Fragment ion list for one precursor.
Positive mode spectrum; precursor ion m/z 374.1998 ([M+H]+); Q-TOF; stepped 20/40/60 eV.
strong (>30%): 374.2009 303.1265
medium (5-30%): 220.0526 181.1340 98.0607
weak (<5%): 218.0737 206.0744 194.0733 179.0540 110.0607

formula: C19H24FN5O2
smiles: COc1ccc2c(NC3CCCN(C(=O)N4CCCC4)C3)ncnc2c1F
name: 8-fluoro-7-methoxy-N-[1-(pyrrolidine-1-carbonyl)piperidin-3-yl]quinazolin-4-amine
